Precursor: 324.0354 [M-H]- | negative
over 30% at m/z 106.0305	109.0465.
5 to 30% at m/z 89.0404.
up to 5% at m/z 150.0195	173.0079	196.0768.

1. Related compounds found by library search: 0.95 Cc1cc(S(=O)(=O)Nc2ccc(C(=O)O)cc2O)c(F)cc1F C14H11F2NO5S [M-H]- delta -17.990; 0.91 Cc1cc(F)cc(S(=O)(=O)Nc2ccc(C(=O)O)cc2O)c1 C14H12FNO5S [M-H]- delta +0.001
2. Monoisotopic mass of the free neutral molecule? 325.0420
3. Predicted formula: C14H12FNO5S
4. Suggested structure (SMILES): Cc1cccc(F)c1S(=O)(=O)Nc1ccc(C(=O)O)cc1O
5. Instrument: Bruker timsTOF Pro 2
6. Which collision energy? 40 eV
7. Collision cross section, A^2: 165.8
